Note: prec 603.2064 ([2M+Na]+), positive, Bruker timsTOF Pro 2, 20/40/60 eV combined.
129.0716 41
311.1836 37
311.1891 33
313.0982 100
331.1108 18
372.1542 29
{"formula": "C15H18N2O2S", "fragments": "313.0982 C15H18N2NaO2S+", "smiles": "CC1CN(C(=O)c2cc3sccc3[nH]2)CC2(CCC2)O1"}
